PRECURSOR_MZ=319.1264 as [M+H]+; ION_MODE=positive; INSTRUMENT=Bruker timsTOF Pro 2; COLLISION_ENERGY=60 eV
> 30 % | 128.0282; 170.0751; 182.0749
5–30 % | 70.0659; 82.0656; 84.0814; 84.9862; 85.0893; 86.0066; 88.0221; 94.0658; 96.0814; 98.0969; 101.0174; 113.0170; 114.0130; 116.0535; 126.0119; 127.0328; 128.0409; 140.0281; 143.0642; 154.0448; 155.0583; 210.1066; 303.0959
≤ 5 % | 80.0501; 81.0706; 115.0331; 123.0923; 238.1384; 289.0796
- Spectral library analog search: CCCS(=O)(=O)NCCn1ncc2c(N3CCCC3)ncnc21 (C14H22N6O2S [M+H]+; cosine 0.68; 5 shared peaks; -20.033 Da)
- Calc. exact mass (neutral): 318.1184
- Candidate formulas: C14H17F3N2O3 (0.0 ppm), C12H22N4O2S2 (+2.2 ppm), C22H16F2 (-9.1 ppm); 56 CHNOPSFCl formulas within 10 ppm
- What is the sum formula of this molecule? C12H22N4O2S2
- Which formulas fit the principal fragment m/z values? 182.0749 C8H12N3S+, 170.0751 C7H12N3S+, 128.0282 C4H6N3S+
- m/z 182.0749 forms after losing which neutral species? C4H11NO2S
- Candidate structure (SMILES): CC(C)(C)c1nsc(N2CCC(CS(N)(=O)=O)CC2)n1
